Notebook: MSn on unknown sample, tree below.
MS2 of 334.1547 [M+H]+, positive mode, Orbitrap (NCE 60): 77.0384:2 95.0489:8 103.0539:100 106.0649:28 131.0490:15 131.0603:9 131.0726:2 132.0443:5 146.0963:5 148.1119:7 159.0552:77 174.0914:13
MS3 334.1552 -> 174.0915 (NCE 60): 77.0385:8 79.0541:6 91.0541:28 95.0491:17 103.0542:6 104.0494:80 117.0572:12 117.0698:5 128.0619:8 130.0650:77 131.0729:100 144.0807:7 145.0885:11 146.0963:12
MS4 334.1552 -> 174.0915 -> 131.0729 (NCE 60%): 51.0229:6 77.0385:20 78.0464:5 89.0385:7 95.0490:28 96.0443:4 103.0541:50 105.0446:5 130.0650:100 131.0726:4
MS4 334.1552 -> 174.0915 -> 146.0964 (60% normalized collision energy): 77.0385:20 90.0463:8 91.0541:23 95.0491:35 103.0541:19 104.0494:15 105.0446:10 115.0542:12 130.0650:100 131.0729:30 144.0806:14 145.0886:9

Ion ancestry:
C20H20N3O2+ -(C9H8N2O)-> C11H12NO+ -(C2H3O)-> C9H9N+
C20H20N3O2+ -(C9H8N2O)-> C11H12NO+ -(CO)-> C10H12N+
FORMULA: C20H19N3O2
SMILES: CC1Cc2ccccc2N(C(=O)Cc2n[nH]c(=O)c3ccccc23)C1
